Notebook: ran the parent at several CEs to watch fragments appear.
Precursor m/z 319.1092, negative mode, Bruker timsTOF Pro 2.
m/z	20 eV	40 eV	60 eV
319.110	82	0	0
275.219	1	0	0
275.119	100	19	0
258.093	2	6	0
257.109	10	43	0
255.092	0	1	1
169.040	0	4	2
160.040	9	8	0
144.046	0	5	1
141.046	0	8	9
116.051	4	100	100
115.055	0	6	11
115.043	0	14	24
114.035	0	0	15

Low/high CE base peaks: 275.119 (C18H15N2O-) / 116.051 (C8H6N-).
- Which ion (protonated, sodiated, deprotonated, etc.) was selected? [M-H]-
- Candidate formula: C19H16N2O3
- SMILES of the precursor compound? c1cc(C(=O)N2Cc3ccccc3CC2C(=O)O)c2[nH]ccc2c1
